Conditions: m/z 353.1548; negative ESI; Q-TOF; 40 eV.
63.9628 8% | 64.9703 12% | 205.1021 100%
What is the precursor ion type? [M-H]-
Possible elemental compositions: C17H26N2O4S (+2.1 ppm), C16H31ClO4S (-3.1 ppm), C13H26N2O9 (-5.0 ppm), C17H26F4OS (-5.6 ppm), C14H22N6O5 (-8.7 ppm); 62 CHNOPSFCl formulas within 10 ppm
Formula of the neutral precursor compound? C17H26N2O4S
Proposed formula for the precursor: C17H25N2O4S-
Canonical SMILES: CCc1ccc(C(=O)O)cc1S(=O)(=O)N1CCN(CC(C)C)CC1
